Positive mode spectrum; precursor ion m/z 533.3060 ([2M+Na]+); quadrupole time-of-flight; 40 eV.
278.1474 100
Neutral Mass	255.1583
Formula	C12H21N3O3
Fragments	278.1474 C12H21N3NaO3+
